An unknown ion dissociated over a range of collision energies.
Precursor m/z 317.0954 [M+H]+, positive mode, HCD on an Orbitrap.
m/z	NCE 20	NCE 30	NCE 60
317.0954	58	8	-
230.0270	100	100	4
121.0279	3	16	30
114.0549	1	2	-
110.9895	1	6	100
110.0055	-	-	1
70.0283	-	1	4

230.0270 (C12H8NO2S+) dominates at low energy and 110.9895 (C5H3OS+) at high energy.
Main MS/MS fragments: 230.0270 C12H8NO2S+; 110.9895 C5H3OS+
Elemental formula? C16H16N2O3S
Output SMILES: O=C(Nc1ccc(C(=O)N2CCOCC2)cc1)c1cccs1
